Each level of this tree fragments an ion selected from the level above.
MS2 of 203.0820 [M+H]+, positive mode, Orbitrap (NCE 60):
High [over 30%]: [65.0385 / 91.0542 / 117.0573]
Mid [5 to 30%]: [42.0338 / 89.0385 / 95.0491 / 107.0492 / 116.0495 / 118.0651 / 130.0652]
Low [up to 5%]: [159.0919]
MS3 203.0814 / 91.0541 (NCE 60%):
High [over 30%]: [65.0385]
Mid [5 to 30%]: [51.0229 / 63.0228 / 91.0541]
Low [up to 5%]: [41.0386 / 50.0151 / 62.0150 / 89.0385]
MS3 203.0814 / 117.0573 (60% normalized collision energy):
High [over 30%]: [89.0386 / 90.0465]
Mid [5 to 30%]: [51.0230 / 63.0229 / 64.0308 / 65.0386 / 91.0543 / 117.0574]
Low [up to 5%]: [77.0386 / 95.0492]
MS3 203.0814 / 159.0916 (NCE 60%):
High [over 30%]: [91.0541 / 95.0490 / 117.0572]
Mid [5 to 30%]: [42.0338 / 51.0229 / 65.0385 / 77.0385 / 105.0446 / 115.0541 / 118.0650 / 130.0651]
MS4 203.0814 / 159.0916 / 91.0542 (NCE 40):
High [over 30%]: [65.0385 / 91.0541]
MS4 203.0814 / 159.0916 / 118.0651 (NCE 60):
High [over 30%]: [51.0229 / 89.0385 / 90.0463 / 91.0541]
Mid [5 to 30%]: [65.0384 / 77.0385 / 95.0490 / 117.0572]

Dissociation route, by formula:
C11H11N2O2+, minus CO2 gives C10H11N2+, minus C2H3N gives C8H8N+
Formula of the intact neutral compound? C11H10N2O2
Can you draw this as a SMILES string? Cc1ccn(-c2ccc(C(=O)O)cc2)n1
Which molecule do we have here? 4-(3-methyl-1H-pyrazol-1-yl)benzoic acid
